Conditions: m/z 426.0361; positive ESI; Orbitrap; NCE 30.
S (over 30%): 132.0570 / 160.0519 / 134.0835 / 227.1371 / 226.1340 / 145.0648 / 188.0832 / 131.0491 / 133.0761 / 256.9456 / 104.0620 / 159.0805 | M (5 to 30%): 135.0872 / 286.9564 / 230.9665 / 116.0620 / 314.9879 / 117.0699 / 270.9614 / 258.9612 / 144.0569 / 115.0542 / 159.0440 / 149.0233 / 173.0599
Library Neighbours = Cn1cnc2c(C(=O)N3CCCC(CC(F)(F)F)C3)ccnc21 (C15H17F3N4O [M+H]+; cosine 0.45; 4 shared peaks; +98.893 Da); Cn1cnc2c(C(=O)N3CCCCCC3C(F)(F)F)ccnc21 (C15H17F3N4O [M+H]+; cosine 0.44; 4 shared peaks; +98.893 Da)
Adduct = [M+H]+
Formula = C18H17FINO2
Smiles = C#CCOc1c(I)cc(CNc2ccc(F)cc2)cc1OCC
